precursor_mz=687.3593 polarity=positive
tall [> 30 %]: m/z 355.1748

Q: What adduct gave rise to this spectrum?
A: [2M+Na]+
Q: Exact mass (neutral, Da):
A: 332.1848
Q: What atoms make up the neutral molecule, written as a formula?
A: C17H24N4O3
Q: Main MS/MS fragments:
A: 355.1748 C17H24N4NaO3+
Q: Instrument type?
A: Bruker timsTOF Pro 2
Q: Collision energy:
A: 20 eV
Q: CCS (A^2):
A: 256.0
